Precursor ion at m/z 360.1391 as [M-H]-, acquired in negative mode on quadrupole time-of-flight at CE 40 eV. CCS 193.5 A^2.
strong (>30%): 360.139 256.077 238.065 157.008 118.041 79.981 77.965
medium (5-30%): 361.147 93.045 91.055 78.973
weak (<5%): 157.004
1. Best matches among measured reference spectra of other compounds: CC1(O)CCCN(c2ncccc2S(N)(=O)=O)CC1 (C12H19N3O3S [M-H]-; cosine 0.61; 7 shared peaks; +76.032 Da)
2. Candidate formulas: C18H23N3O3S (+1.0 ppm), C16H25F2N3S2 (+1.6 ppm), C16H28NO4PS (-3.6 ppm), C14H22F2N5O2P (-4.3 ppm), C11H28N3O6PS (+7.6 ppm); 76 CHNOPSFCl formulas within 10 ppm
3. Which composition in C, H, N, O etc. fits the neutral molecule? C18H23N3O3S
4. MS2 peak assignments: 238.065 C10H12N3O2S-, 157.008 C5H5N2O2S-, 91.055 C7H7-, 79.981 H2NO2S-, 77.965 NO2S-
5. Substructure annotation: sulfonamide; benzene ring; pyridine; piperidine
6. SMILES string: NS(=O)(=O)c1cccnc1N1CCC(OCCc2ccccc2)CC1
